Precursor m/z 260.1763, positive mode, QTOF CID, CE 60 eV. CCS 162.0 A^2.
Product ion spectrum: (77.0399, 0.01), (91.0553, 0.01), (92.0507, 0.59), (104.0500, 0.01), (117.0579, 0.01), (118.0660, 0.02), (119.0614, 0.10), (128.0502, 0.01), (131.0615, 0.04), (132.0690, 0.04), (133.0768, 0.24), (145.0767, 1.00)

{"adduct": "[M+H]+", "formula": "C15H21N3O", "smiles": "CCC(=O)NCCc1nc2ccccc2n1C(C)C"}
